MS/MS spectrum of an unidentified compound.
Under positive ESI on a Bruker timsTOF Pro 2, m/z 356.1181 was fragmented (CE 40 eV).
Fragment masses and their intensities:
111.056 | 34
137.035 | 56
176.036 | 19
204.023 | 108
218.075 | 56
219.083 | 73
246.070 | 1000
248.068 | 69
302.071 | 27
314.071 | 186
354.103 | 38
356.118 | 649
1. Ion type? [M+H]+
2. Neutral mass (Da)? 355.1103
3. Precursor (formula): C17H18N5O2S+
4. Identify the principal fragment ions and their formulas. 314.071 C14H12N5O2S+; 246.070 C12H12N3OS+; 204.023 C9H6N3OS+
5. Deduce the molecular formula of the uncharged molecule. C17H17N5O2S
6. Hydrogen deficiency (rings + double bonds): 12
7. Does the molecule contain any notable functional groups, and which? amide, aniline nitrogen, benzene ring, pyrrolidine, thiazole
8. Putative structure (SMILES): Cn1nc(C(=O)Nc2ccc3nc(N4CCCC4)sc3c2)ccc1=O
